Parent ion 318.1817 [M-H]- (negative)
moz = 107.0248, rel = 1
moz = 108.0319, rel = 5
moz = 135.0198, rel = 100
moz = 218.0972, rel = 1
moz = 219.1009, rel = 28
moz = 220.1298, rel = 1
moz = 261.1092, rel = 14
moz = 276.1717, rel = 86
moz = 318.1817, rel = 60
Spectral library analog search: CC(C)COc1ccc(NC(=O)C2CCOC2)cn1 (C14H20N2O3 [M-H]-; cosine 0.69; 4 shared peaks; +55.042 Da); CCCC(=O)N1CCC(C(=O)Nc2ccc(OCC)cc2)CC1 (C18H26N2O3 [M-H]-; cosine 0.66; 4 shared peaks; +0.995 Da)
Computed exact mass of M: 319.1896
Anyone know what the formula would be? C17H25N3O3
Major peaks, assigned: 276.1717 C15H22N3O2-, 261.1092 C13H15N3O3-, 135.0198 C6H3N2O2-, 108.0319 C5H4N2O-
Write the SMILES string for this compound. CC(=O)N1CCCC(C(=O)Nc2ccc(OCC(C)C)nc2)C1
MS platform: Bruker timsTOF Pro 2
Which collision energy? 20/40/60 eV combined
Collision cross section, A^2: 211.2
